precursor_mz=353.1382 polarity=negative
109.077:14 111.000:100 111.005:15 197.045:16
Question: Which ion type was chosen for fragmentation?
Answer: [M+HCOO]-
Question: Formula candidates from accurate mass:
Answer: C15H20F4O2 (+0.2 ppm), C15H21ClN4O (-1.3 ppm), C12H21FN2O6 (+5.3 ppm), C13H26ClN2O2P (-6.6 ppm), C15H26ClFOS (+7.5 ppm); 36 CHNOPSFCl formulas within 10 ppm
Question: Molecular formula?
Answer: C15H21ClN4O
Question: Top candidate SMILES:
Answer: CC(NC(N)=NCCNC(=O)c1ccc(Cl)cc1)C1CC1
Question: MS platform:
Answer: Bruker timsTOF Pro 2
Question: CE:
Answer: 60 eV
Question: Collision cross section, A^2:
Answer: 187.3
